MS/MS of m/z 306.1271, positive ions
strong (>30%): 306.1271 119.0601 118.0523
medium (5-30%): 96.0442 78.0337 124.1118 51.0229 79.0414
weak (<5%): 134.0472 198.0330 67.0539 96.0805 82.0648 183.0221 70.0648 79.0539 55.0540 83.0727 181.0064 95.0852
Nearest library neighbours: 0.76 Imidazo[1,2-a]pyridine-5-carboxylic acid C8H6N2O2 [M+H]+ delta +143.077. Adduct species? [M+H]+. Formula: C15H19N3O2S. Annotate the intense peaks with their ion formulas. 124.1118 C8H14N+; 119.0601 C7H7N2+; 118.0523 C7H6N2+. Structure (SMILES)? O=S(=O)(c1cnc2ccccn12)N1CCCC(C2CC2)C1. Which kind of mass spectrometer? Orbitrap ID-X, MSn scans merged into one pseudo-MS2. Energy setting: stepped or merged NCE 20/40/45/60.
